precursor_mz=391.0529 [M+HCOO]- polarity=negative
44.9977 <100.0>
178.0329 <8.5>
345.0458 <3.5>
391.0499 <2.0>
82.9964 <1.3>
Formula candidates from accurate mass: C17H12ClF5 (-0.2 ppm), C17H15ClN2O2S (+1.2 ppm), C15H8F6N2O (+1.8 ppm); 62 CHNOPSFCl formulas within 5 ppm
Anyone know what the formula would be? C17H15ClN2O2S
What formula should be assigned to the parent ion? C18H16ClN2O4S-
Determine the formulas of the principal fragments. 345.0458 C17H14ClN2O2S-, 178.0329 C9H8NOS-
Output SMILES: O=C(NCc1ccc(Cl)cc1)NCc1ccc(-c2ccsc2)o1
Instrument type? Orbitrap ID-X, MSn scans merged into one pseudo-MS2
Which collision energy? merged NCE 15/20/40/60
